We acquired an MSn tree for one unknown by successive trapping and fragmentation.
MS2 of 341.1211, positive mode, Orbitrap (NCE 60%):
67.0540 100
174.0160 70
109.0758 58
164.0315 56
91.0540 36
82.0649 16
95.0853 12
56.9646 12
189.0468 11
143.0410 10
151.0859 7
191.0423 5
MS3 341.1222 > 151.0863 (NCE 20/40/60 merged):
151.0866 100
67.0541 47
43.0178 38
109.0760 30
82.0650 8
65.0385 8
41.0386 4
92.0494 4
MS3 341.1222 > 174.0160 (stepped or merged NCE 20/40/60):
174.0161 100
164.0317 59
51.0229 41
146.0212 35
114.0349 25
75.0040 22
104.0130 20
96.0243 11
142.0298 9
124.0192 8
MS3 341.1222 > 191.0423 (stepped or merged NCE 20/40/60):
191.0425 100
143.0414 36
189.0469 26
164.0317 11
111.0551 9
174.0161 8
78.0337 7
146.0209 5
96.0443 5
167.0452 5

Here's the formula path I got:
C15H16F3N4O2+ -(C7H5F3N2O)-> C8H11N2O+
C15H16F3N4O2+ -(C8H13N3O)-> C7H3F3NO+
C15H16F3N4O2+ -(C8H10N2O)-> C7H6F3N2O+
Adduct: [M+H]+
Formula: C15H15F3N4O2
Smiles: Cc1nc(C2(NC(=O)c3ccc(C(F)(F)F)nc3)CCCC2)no1
